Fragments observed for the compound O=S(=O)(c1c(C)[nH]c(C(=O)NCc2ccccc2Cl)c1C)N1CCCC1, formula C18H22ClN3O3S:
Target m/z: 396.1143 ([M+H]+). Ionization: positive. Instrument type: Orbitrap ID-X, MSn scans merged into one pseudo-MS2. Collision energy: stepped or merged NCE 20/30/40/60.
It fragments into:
63.0228,6
70.0650,12 C4H8N+
72.0806,38 C4H10N+
72.9838,4
89.0385,17 C7H5+
90.0463,7 C7H6+
94.0648,3 C6H8N+
98.9995,8
125.0150,100 C7H6Cl+
136.0392,4
184.0062,4 C7H6NO3S+
226.1101,4
255.0797,21 C11H15N2O3S+
277.0740,14
325.0408,32 C14H14ClN2O3S+
396.1142,14 C18H23ClN3O3S+
